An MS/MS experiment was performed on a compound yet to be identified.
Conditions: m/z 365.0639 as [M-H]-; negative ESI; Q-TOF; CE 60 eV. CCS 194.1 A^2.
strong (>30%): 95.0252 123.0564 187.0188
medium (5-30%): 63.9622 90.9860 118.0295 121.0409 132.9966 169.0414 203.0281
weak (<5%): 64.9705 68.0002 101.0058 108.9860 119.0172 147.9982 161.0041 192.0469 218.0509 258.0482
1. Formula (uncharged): C16H18N2O4S2
2. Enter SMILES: COc1ccc(-c2nc(NC(=O)C3CCS(=O)(=O)C3)sc2C)cc1
